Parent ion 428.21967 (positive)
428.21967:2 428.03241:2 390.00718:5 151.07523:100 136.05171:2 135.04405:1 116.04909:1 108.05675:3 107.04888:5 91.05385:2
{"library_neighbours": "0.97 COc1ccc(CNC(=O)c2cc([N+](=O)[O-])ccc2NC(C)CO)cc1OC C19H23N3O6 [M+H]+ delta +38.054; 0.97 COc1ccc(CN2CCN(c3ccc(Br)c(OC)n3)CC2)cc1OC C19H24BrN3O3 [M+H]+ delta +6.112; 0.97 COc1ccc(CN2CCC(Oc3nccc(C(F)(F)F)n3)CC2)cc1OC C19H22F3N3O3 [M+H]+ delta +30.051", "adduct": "[M+H]+", "formula": "C23H29N3O5", "fragments": "151.07523 C9H11O2+; 107.04888 C7H7O+", "diagnostic_ions": "107.04888 = hydroxybenzyl", "smiles": "CCOc1ccc(N2CC(CNC(=O)NCc3ccc(OC)c(OC)c3)CC2=O)cc1", "instrument": "Orbitrap ID-X", "collision_energy": "NCE 15/20/60 merged"}
